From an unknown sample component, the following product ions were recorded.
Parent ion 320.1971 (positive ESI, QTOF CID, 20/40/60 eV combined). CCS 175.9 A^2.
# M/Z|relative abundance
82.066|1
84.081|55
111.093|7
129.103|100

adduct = [M+H]+
formula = C17H25N3O3
smiles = Cc1cccc(OCC(C)NC(=O)NC2C(=O)NCCC2C)c1
